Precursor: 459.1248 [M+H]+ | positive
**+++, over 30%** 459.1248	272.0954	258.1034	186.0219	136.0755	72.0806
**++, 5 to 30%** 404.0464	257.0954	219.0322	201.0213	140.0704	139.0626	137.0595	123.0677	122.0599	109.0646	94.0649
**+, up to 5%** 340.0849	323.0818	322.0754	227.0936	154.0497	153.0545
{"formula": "C19H26N2O7S2", "fragments": "258.1034 C11H18N2O3S+; 257.0954 C11H17N2O3S+; 186.0219 C7H8NO3S+; 122.0599 C7H8NO+; 72.0806 C4H10N+", "groups": "methoxy, aniline nitrogen, sulfonamide, benzene ring", "smiles": "CCN(CC)S(=O)(=O)c1ccc(OC)c(NS(=O)(=O)c2cc(OC)ccc2OC)c1", "instrument": "Orbitrap ID-X", "collision_energy": "NCE 15"}
